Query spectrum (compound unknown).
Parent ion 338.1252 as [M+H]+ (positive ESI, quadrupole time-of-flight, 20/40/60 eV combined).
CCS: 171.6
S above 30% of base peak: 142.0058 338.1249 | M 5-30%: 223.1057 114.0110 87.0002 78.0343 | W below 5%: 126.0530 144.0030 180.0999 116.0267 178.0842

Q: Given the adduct [M+H]+, what is the neutral mass? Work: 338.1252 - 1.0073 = 337.1179 Da.
Taking C14H19ClF3N3O from the 60 candidates at 10 ppm (+3.1 ppm error, RDBE 5).
Here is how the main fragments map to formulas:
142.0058 C6H5ClNO+, loss of C8H15F3N2
114.0110 C5H5ClN+, loss of C9H15F3N2O
78.0343 C5H4N+, loss of C9H16ClF3N2O
These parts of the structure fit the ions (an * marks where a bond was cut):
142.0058 *C(=O)c1cc(Cl)cn1C
114.0110 *c1cc(Cl)cn1C
78.0343 *c1cc(*)n(C)c1
With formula C14H19ClF3N3O, the structure that explains the spectrum is Cn1cc(Cl)cc1C(=O)NCC1CCCN(CC(F)(F)F)C1.
